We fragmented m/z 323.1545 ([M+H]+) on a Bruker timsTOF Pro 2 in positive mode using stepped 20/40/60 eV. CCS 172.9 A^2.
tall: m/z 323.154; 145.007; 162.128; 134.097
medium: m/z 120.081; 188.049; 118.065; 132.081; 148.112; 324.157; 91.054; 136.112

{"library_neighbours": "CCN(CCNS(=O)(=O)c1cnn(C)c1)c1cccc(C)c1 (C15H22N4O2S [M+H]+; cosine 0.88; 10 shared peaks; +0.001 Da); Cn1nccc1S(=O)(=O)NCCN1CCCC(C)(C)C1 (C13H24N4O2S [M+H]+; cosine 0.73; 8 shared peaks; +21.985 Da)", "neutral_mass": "322.1463", "candidate_formulas": "C15H22N4O2S (+2.7 ppm), C17H20F2N2O2 (-6.4 ppm), C12H23F5N2S (-9.3 ppm); 39 CHNOPSFCl formulas within 10 ppm", "formula": "C15H22N4O2S", "fragments": "162.128 C11H16N+, 145.007 C4H5N2O2S+, 134.097 C9H12N+, 120.081 C8H10N+, 118.065 C8H8N+", "groups": "aniline nitrogen; sulfonamide; benzene ring; pyrazole", "smiles": "CCN(CCNS(=O)(=O)c1cnn(C)c1)c1ccccc1C"}
